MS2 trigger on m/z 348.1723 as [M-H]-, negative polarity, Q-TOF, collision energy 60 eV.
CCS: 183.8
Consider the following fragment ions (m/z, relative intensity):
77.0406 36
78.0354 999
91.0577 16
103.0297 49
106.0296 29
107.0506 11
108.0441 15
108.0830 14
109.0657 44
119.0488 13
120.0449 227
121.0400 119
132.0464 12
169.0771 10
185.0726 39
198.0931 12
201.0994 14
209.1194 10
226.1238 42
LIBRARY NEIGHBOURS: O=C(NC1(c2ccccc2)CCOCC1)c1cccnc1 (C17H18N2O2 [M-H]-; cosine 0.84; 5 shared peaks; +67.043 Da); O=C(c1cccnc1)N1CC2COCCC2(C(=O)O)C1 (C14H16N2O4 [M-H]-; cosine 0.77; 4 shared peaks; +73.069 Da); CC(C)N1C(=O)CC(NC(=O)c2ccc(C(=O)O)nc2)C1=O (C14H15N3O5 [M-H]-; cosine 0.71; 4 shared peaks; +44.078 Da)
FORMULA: C21H23N3O2
FRAGMENTS: 121.0400 C6H5N2O-; 120.0449 C7H6NO-; 78.0354 C5H4N-
SMILES: O=C(NC12CCCC1N(C(=O)c1ccccc1)CCC2)c1cccnc1
